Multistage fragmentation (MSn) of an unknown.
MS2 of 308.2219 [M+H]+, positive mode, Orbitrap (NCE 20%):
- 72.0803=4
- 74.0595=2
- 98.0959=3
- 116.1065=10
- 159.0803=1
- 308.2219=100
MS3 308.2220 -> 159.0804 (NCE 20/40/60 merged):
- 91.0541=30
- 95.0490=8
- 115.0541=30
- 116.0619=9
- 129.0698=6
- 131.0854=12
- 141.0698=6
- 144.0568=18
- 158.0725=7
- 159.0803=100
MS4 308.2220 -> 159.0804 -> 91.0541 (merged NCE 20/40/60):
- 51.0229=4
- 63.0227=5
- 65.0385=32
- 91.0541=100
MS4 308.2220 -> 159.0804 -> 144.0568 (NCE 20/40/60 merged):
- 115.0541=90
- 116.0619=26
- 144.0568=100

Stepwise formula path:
C18H30NO3+ -(C7H19NO2)-> C11H11O+ -(C4H4O)-> C7H7+
C18H30NO3+ -(C7H19NO2)-> C11H11O+ -(CH3)-> C10H8O+
FORMULA: C18H29NO3
CLASS: Benzenoids > Phenols > Tyrosols and derivatives
SMILES: C(Oc1ccc(CCOCC2CC2)cc1)C(O)CNC(C)C
NAME: Levobetaxolol
